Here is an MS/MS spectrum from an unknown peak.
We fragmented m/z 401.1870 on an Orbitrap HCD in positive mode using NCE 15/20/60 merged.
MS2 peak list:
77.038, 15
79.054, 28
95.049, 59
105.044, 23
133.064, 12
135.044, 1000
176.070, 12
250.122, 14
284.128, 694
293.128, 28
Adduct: [M+H]+
Formula: C25H24N2O3
Smiles: COc1ccc(C(CNC(=O)c2ccccc2OC)c2c[nH]c3ccccc23)cc1
